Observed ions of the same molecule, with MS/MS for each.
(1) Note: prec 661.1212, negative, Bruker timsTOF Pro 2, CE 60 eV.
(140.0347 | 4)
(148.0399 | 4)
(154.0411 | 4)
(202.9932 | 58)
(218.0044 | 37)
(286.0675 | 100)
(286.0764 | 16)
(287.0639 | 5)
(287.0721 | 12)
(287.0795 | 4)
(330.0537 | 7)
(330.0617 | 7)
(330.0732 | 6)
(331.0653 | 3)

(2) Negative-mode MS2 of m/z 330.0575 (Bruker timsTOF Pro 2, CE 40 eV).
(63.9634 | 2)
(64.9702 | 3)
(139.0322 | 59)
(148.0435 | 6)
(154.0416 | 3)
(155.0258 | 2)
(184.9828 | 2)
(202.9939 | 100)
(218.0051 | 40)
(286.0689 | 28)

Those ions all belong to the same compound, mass 331.0642 from 661.1212 as [2M-H]-, 331.0648 from 330.0575 as [M-H]-.
FORMULA: C14H18ClNO4S
FRAGMENTS: from the [2M-H]- precursor, 286.0675 C13H17ClNO2S-, 218.0044 C8H9ClNO2S-, 202.9932 C8H8ClO2S-
SMILES: c1(C)cc(S(=O)(=O)N2CCC(C(=O)O)CC2)c(C)cc1Cl
